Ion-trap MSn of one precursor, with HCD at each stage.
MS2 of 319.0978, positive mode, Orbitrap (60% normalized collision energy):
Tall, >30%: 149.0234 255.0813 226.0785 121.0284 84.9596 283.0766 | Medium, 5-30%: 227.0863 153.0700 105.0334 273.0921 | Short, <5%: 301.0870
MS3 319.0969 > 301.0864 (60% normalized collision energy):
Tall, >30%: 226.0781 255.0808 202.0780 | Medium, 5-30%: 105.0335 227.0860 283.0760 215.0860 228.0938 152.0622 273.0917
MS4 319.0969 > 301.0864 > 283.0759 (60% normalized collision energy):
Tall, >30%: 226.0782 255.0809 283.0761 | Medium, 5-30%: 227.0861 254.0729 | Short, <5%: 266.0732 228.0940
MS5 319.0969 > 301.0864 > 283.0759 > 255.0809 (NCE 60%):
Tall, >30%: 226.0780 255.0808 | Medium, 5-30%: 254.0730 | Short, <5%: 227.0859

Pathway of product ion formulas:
C20H15O4+ -(H2O)-> C20H13O3+ -(H2O)-> C20H11O2+ -(CO)-> C19H11O+
Q: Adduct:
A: [M+H]+
Q: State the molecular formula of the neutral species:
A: C20H14O4
Q: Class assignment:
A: Benzenoids > Benzene and substituted derivatives > Benzophenones
Q: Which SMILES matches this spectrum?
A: O=C(O)c1ccccc1C(=O)c1ccc(O)c(-c2ccccc2)c1
Q: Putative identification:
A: Fendizoic acid
